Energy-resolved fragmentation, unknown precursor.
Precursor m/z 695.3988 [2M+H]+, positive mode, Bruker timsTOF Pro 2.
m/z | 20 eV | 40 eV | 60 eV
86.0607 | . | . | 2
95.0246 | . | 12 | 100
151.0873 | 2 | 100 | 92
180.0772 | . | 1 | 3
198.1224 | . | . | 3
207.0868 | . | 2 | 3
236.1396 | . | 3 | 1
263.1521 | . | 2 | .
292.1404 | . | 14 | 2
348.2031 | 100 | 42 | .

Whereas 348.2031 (C17H26N5O3+) is the most intense fragment under gentle conditions, 95.0246 (C4H3N2O+) prevails under harsh ones.
Which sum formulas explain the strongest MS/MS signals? 348.2031 C17H26N5O3+; 292.1404 C13H18N5O3+; 151.0873 C8H11N2O+; 95.0246 C4H3N2O+
Molecular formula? C17H25N5O3
What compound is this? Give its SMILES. CC(C)c1nnc(C2COCCN2C(=O)c2cnn(C(C)(C)C)c2)o1
